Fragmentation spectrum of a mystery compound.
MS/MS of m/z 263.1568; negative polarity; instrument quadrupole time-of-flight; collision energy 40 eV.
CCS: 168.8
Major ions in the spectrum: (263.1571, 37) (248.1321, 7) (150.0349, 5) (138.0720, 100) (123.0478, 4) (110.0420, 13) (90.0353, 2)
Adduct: [M-H]-
Neutral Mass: 264.1638
Fragments: 248.1321 C14H17FN2O-; 138.0720 C8H9FN-; 123.0478 C7H6FN-; 110.0420 C6H5FN-
Formula: C15H21FN2O
Rdbe: 6
Smiles: c1(CC)cc(NC(=O)C2CCN(C)CC2)ccc1F
